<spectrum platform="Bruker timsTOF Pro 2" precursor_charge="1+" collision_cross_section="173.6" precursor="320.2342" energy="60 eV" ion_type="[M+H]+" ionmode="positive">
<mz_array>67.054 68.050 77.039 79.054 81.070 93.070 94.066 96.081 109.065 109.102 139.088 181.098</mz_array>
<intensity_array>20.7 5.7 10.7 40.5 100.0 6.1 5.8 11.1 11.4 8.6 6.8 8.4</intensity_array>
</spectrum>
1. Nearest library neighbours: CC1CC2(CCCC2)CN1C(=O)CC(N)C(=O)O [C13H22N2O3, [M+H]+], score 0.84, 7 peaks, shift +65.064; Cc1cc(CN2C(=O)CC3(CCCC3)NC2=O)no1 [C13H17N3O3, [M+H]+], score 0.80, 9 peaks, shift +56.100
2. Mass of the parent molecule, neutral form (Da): 319.2260
3. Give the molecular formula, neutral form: C18H29N3O2
4. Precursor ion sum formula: C18H30N3O2+
5. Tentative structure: Cc1noc(C)c1CCCNC(=O)N1CC(C)C2CCCCC21
